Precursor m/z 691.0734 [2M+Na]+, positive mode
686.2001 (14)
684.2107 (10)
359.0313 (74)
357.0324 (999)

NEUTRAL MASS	334.0424
FORMULA	C15H11FN2O4S
PRECURSOR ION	C30H22F2N4NaO8S2+
INSTRUMENT	Bruker timsTOF Pro 2
COLLISION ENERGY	20 eV
CCS	241.2
